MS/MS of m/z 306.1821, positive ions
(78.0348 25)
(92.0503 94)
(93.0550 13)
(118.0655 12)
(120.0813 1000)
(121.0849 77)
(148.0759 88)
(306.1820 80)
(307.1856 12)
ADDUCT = [M+H]+
NEUTRAL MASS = 305.1739
CANDIDATE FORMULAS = C14H28NO4P (-2.5 ppm), C16H23N3O3 (+2.9 ppm), C11H23F4N3O2 (+7.2 ppm); 16 CHNOPSFCl formulas within 10 ppm
FORMULA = C16H23N3O3
PRECURSOR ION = C16H24N3O3+
FRAGMENTS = 148.0759 C9H10NO+, 120.0813 C8H10N+, 92.0503 C6H6N+
GROUPS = amide; methoxy; pyridine; piperazine
SMILES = CC(C)(C(=O)N1CCN(C(=O)COC)CC1)c1ccccn1
INSTRUMENT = Bruker timsTOF Pro 2
COLLISION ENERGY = 20/40/60 eV combined
CCS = 163.3
